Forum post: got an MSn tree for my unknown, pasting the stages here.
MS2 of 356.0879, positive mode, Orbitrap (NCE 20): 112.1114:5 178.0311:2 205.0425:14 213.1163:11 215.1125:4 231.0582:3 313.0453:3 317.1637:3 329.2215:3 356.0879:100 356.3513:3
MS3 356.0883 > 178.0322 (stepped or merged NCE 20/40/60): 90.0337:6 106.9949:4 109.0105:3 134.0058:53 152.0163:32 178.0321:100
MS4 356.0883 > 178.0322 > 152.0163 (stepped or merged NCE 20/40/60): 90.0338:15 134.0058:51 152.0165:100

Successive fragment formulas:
C18H18N3OS2+ -(C9H10N2S)-> C9H8NOS+ -(C2H2)-> C7H6NOS+
In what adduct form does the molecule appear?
[M+H-H2O]+
Composition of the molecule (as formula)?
C18H19N3O2S2
Inferred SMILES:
O=C(c1nc2ccccc2s1)N1CCN(CC(O)c2cccs2)CC1
